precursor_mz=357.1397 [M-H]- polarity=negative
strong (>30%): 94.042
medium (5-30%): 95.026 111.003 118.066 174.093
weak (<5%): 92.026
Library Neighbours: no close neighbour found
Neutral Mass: 358.1463
Formula: C18H22N4O2S
Fragments: 174.093 C11H12NO-, 118.066 C8H8N-, 111.003 C4H3N2S-
Smiles: CCC(=O)Nc1ccc(C(C)NC(=O)C(C)Sc2ncccn2)cc1
Instrument: Bruker timsTOF Pro 2
Collision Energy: 60 eV
Ccs: 181.3
